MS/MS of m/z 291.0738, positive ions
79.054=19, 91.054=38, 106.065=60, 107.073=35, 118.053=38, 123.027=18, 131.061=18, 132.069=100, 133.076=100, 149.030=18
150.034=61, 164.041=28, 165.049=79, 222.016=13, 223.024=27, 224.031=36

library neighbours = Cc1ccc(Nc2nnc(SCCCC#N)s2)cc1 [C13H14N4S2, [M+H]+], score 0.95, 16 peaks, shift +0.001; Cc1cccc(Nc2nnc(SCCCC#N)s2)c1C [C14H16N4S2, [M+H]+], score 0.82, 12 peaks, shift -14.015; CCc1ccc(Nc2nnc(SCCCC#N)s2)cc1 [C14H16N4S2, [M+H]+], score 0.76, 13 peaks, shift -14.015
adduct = [M+H]+
formula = C13H14N4S2
smiles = Cc1cccc(Nc2nnc(SCCCC#N)s2)c1
name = 4-({5-[(3-methylphenyl)amino]-1,3,4-thiadiazol-2-yl}sulfanyl)butanenitrile
instrument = Bruker timsTOF Pro 2
collision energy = 40 eV
ccs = 165.8
